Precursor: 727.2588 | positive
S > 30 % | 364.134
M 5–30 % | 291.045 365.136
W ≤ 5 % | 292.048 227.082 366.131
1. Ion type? [2M+H]+
2. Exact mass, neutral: 363.1253
3. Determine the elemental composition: C17H21N3O4S
4. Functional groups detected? amide; sulfonamide; benzene ring; pyridine
5. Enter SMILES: C=CCNC(=O)c1cc(O)nc2ccc(S(=O)(=O)N(CC)CC)cc12
6. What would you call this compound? 6-(diethylsulfamoyl)-2-hydroxy-N-(prop-2-en-1-yl)quinoline-4-carboxamide
7. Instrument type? Bruker timsTOF Pro 2
8. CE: 40 eV
9. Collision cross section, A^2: 253.9
